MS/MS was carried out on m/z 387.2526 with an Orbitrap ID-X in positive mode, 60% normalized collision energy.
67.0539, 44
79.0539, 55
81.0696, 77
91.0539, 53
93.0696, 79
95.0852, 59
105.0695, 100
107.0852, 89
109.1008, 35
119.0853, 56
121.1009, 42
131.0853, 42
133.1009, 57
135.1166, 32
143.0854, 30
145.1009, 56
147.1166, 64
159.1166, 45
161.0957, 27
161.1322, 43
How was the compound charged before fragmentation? [M+H]+. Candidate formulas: C14H32F2N6O4 (0.0 ppm), C24H34O4 (-1.0 ppm), C25H35FS (+2.5 ppm); 19 CHNOPSFCl formulas within 5 ppm. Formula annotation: C24H34O4. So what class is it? Steroids and steroid derivatives / Steroid lactones. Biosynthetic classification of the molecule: Terpenoids / Steroids / Bufadienolides. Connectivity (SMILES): CC12CCC(O)CC1CCC1C2CCC2(C)C(c3ccc(=O)oc3)CCC12O. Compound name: bufalin. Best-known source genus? Bufo.
